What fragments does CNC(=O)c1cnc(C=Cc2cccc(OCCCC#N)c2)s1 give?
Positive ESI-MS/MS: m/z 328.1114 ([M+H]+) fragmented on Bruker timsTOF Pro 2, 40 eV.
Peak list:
174.038 (51%) = C10H8NS+
186.038 (33%) = C11H8NS+
189.025 (10%)
201.025 (30%) = C11H7NOS+
202.033 (100%) = C11H8NOS+
204.048 (58%) = C11H10NOS+
231.059 (70%) = C12H11N2OS+
259.054 (36%) = C13H11N2O2S+
261.068 (11%) = C13H13N2O2S+
269.075 (57%) = C15H13N2OS+
271.091 (43%) = C15H15N2OS+
297.070 (18%) = C16H13N2O2S+
CCS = 178.4
